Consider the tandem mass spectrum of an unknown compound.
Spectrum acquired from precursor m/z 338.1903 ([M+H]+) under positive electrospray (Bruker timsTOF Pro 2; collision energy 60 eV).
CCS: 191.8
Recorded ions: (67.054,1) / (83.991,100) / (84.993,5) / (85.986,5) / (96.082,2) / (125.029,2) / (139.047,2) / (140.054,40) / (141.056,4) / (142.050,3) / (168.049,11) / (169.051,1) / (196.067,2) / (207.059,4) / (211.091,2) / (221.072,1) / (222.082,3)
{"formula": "C17H27N3O2S", "smiles": "CC(C)(C)c1ncc(C(=O)N2CCN(C3CCCC3O)CC2)s1"}
